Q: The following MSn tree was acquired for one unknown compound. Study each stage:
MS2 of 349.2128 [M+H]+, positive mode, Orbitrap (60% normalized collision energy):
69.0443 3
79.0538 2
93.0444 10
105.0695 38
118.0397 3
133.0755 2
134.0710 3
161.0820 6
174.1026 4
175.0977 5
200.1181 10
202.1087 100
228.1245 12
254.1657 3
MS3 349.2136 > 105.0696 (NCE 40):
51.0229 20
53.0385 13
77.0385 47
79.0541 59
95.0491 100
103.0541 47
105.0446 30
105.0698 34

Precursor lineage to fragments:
C20H25N6+ -(C12H16N6)-> C8H9+
- Formula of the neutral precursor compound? C20H24N6
- Structure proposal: Cc1nc(N2CCN(CCc3ccccc3)CC2)cc(-n2cccn2)n1
